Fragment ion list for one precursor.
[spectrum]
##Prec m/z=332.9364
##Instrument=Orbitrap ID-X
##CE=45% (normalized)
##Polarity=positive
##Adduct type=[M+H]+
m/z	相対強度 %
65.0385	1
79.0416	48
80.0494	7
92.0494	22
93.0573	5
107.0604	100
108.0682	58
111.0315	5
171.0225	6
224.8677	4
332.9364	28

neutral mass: 331.9289
fragments: 108.0682 C6H8N2+; 107.0604 C6H7N2+; 79.0416 C5H5N+
formula: C10H9BrN2O2S2
name: 5-bromo-N-(3-pyridinylmethyl)-2-thiophenesulfonamide
smiles: O=S(=O)(NCc1cccnc1)c1ccc(Br)s1
